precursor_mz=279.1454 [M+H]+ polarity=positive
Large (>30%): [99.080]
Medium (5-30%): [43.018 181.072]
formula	C13H18N4O3
class	Organoheterocyclic compounds / Imidazopyrimidines
smiles	CC(=O)CCCCOc1nc(=O)n(C)c2ncn(C)c12
instrument	Orbitrap ID-X
collision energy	NCE 15
